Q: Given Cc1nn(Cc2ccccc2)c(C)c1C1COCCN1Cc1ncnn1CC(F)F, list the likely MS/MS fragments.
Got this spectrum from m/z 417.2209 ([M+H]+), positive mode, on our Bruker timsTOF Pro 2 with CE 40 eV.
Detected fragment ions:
91.0544/0.88
98.0604/1.00
109.0762/0.06
122.0842/0.03
134.0529/0.21
149.0954/0.02
162.1018/0.03
187.1231/0.03
189.0956/0.36
192.1141/0.04
193.1215/0.15
199.1236/0.56
213.1393/0.16
229.1339/0.10
231.1058/0.14
240.1503/0.15
241.1357/0.04
266.1663/0.03
271.1687/0.21
284.1764/0.32
CCS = 192.6
